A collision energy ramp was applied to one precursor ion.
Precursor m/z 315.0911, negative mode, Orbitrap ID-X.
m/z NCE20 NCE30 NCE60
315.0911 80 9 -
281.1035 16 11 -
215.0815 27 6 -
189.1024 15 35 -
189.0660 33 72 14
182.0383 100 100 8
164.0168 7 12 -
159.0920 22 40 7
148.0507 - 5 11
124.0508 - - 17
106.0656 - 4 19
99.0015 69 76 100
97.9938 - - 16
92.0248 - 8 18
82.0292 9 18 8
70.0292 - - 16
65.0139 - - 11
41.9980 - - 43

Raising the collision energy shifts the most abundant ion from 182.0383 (C7H8N3OS-) to 99.0015 (C3H3N2S-).
adduct: [M-H]-
fragments: 215.0815 C12H11N2O2-, 189.1024 C11H13N2O-, 189.0660 C10H9N2O2-, 182.0383 C7H8N3OS-, 159.0920 C10H11N2-, 124.0508 C5H6N3O-, 106.0656 C7H8N-, 99.0015 C3H3N2S-
formula: C15H16N4O2S
name: N-(2-methylphenyl)-3-oxo-4-(1,3-thiazol-2-yl)piperazine-1-carboxamide
smiles: Cc1ccccc1NC(=O)N1CCN(c2nccs2)C(=O)C1
